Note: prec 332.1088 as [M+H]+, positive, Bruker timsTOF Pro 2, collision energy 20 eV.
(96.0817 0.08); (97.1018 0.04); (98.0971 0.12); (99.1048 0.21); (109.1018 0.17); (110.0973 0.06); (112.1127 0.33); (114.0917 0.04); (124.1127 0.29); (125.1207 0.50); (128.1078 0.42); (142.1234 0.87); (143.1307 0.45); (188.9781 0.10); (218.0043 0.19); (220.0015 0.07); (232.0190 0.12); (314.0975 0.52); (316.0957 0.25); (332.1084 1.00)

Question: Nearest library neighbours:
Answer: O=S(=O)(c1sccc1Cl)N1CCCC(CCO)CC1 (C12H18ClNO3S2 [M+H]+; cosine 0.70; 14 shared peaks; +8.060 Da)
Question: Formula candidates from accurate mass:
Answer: C15H22ClNO3S (+1.9 ppm), C13H15F6NO2 (+2.5 ppm), C11H22ClNO8 (-5.7 ppm), C12H18ClN5O4 (-9.7 ppm); 65 CHNOPSFCl formulas within 10 ppm
Question: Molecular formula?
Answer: C15H22ClNO3S
Question: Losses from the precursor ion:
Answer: H2O (water) to 314.0975
Question: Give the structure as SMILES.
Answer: Cc1cccc(Cl)c1S(=O)(=O)N1CCCC(CCO)CC1
Question: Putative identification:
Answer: 2-[1-(2-chloro-6-methylbenzenesulfonyl)azepan-4-yl]ethan-1-ol
